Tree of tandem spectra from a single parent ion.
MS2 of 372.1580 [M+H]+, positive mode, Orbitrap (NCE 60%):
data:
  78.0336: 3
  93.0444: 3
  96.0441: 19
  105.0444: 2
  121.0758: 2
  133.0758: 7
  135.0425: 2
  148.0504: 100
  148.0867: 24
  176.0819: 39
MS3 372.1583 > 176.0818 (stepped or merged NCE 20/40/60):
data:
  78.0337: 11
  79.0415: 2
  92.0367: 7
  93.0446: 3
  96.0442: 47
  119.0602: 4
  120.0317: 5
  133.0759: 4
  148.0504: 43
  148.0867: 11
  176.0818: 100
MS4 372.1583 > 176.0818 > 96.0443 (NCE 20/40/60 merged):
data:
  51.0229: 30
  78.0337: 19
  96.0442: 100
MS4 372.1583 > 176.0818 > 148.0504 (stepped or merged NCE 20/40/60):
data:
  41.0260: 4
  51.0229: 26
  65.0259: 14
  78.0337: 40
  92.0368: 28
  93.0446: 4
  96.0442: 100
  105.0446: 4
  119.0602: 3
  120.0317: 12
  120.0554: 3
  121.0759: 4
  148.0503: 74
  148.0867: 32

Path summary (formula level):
C19H23ClN5O+ -(C10H13ClN2)-> C9H10N3O+ -(C2H4)-> C7H6N3O+
{"formula": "C19H22ClN5O", "class": "Organoheterocyclic compounds > Diazinanes > Piperazines", "smiles": "O=c1n(CCCN2CCN(c3cccc(Cl)c3)CC2)nc2ccccn12", "name": "trazodone"}
